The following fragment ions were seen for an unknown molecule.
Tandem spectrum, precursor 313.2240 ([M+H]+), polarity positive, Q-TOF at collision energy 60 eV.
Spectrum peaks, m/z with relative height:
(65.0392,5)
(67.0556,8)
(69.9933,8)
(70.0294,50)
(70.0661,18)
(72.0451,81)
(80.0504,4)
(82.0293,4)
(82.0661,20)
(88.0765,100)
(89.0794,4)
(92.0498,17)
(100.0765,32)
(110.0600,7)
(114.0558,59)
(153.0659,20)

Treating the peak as [M+H]+ leaves a neutral of 313.2240 - 1.0073 = 312.2167 Da.
10 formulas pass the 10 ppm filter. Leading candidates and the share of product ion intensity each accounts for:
C15H28N4O3 +1.9 ppm, 99%
C9H29N8O2P +5.2 ppm, 53%
C13H27F3N4O +9.7 ppm, 55%
C10H26F2N8O -9.7 ppm, 59%
Peak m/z 114.0558 is consistent with C5H8NO2+, a subformula of C15H28N4O3 but not of C10H26F2N8O.
Formula C15H28N4O3 matches the most product ion signal (+1.9 ppm, 4 rings plus double bonds).
Here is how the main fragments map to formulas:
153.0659 C7H9N2O2+, loss of C8H20N2O
114.0558 C5H8NO2+, loss of C10H21N3O
100.0765 C5H10NO+, loss of C10H19N3O2; methylene-morpholinium
88.0765 C4H10NO+, loss of C11H19N3O2
82.0661 C5H8N+, loss of C10H21N3O3
72.0451 C3H6NO+, loss of C12H23N3O2
70.0294 C3H4NO+, loss of C12H25N3O2
Substructures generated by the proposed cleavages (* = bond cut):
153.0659 *C(=O)NC1CCN(C(*)=O)CC1
114.0558 *C(=O)N1CCOCC1
100.0765 *C(=O)N(CC)CC
88.0765 *N1CCOCC1
Assigned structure O=C(NC1CCN(C(=O)N(CC)CC)CC1)N1CCOCC1; molecular formula C15H28N4O3.
